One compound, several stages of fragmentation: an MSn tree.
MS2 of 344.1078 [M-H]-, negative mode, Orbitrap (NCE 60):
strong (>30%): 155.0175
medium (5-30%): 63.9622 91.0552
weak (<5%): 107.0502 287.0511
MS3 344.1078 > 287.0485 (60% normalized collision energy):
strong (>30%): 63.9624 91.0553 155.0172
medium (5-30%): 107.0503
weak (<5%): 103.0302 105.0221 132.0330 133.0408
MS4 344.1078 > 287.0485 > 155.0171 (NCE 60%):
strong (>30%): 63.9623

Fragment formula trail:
C17H18N3O3S- -(C3H7N)-> C14H11N2O3S- -(C7H4N2O)-> C7H7O2S-
Which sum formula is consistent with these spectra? C17H19N3O3S. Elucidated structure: Cc1ccc(S(=O)(=O)Nc2ccc3onc(CN(C)C)c3c2)cc1.
